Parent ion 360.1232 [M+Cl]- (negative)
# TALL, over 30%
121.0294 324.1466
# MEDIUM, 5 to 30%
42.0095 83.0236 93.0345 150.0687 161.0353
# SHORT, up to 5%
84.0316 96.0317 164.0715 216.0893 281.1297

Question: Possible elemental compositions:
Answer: C17H19N5O2 (-0.2 ppm), C14H23ClF3N3 (+1.7 ppm), C12H20ClN9 (+2.4 ppm), C14H20FN5O3 (-3.7 ppm), C16H23NO6 (+3.9 ppm); 15 CHNOPSFCl formulas within 5 ppm
Question: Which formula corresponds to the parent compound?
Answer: C17H19N5O2
Question: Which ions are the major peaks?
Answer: 324.1466 C17H18N5O2-; 164.0715 C9H10NO2-; 96.0317 C2H2N5-; 84.0316 CH2N5-; 83.0236 CHN5-
Question: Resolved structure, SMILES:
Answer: CCOc1cccc(CNc2nn[nH]n2)c1OCc1ccccc1
Question: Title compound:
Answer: N-[2-(benzyloxy)-3-ethoxybenzyl]-1H-tetrazol-5-amine
Question: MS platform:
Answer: Orbitrap ID-X, MSn scans merged into one pseudo-MS2
Question: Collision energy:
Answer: NCE 15/20/40/60 merged
